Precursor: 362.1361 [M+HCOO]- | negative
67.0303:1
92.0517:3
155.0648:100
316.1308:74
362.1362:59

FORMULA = C14H21F2N3OS
PRECURSOR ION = C15H22F2N3O3S-
FRAGMENTS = 316.1308 C14H20F2N3OS-; 155.0648 C7H11N2S-
GROUPS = urea, thiazole
SMILES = CCc1nc(C(C)NC(=O)NC2CCC(F)(F)CC2)cs1
INSTRUMENT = Bruker timsTOF Pro 2
COLLISION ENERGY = stepped 20/40/60 eV
CCS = 188.8
